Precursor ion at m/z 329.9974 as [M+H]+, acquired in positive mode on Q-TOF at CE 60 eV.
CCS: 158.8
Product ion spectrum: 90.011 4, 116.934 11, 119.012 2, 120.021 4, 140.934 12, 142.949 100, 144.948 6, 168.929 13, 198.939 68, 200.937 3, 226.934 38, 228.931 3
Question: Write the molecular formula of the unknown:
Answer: C12H12BrNO5
Question: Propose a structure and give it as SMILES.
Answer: CC(CC(=O)O)NC(=O)c1cc2c(cc1Br)OCO2
Question: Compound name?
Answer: 3-[(6-bromo-1,3-dioxaindan-5-yl)formamido]butanoic acid
